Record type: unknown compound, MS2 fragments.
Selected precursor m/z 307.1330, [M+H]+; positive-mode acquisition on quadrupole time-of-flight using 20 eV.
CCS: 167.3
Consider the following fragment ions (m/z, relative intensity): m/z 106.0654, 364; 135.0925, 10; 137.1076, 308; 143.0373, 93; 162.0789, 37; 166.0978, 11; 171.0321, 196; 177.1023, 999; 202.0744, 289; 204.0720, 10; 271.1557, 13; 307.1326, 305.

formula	C15H19ClN4O
groups	amide, pyridine, pyrazole, aryl chloride
name	2-(4-chloro-3,5-dimethyl-1H-pyrazol-1-yl)-N-methyl-N-[1-(pyridin-2-yl)ethyl]acetamide
smiles	Cc1nn(CC(=O)N(C)C(C)c2ccccn2)c(C)c1Cl
